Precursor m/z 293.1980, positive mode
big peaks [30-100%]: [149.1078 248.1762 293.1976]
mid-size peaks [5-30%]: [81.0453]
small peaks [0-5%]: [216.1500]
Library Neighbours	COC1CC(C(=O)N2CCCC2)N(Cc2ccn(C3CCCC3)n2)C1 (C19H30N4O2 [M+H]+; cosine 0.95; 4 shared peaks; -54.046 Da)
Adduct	[M+H]+
Candidate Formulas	C12H25FN4O3 (-1.2 ppm), C15H24N4O2 (+2.7 ppm), C8H21FN10O (+8.0 ppm); 11 CHNOPSFCl formulas within 10 ppm
Formula	C15H24N4O2
Precursor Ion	C15H25N4O2+
Fragments	248.1762 C14H22N3O+, 216.1500 C13H18N3+, 149.1078 C9H13N2+, 81.0453 C4H5N2+
Rdbe	6
Groups	amide; methoxy; tertiary amine; pyrrolidine; pyrazole
Smiles	COC1CC(C(N)=O)N(Cc2ccn(C3CCCC3)n2)C1
Instrument	Bruker timsTOF Pro 2
Collision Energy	20 eV
